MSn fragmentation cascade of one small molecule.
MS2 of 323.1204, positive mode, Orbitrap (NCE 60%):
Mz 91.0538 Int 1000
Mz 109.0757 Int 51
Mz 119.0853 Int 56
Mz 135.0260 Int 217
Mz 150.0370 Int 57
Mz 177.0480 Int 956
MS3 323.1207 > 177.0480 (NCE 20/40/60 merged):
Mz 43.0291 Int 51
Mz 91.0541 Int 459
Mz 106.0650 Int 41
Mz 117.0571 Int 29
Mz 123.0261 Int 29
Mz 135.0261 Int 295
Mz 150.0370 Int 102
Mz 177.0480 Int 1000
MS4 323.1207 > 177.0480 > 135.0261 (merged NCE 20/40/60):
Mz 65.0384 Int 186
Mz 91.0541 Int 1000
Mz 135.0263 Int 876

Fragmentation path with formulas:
C19H19N2OS+ -(C10H10O)-> C9H9N2S+ -(CH2N2)-> C8H7S+
{"adduct": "[M+H]+", "formula": "C19H18N2OS", "smiles": "CC(CC=NNC(=O)c1csc2ccccc12)c1ccccc1", "name": "N'-(3-phenylbutylidene)-1-benzothiophene-3-carbohydrazide"}
